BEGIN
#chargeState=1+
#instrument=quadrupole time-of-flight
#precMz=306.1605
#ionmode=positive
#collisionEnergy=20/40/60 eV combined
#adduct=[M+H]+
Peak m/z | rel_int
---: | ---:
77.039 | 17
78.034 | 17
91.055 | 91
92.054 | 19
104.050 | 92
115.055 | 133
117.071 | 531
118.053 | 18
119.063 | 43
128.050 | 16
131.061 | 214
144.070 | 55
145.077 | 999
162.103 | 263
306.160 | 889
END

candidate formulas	C19H19N3O (+1.3 ppm), C18H24ClNO (-4.6 ppm), C13H21F2N3O3 (-6.1 ppm), C14H25FNO3P (-7.8 ppm), C12H24N3O4P (+9.1 ppm); 23 CHNOPSFCl formulas within 10 ppm
formula	C19H19N3O
fragments	162.103 C9H12N3+, 145.077 C9H9N2+, 144.070 C9H8N2+, 131.061 C8H7N2+, 117.071 C9H9+, 115.055 C9H7+, 104.050 C7H6N+, 91.055 C7H7+
smiles	O=C(NCCc1c[nH]c2ncccc12)C1CCc2ccccc21
name	N-(2-{1H-pyrrolo[2,3-b]pyridin-3-yl}ethyl)-2,3-dihydro-1H-indene-1-carboxamide
